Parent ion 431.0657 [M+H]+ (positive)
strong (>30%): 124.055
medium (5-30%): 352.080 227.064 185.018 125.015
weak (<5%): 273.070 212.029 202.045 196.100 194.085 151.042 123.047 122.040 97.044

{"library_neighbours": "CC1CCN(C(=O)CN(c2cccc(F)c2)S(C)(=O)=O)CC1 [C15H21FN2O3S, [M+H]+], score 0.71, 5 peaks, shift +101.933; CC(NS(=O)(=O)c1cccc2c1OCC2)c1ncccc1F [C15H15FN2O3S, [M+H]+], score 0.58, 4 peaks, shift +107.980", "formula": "C18H20ClFN2O3S2", "smiles": "CS(=O)(=O)N(CC(=O)NCCSCc1cccc(Cl)c1)c1ccc(F)cc1", "instrument": "Orbitrap ID-X", "collision_energy": "merged NCE 20/30/60"}
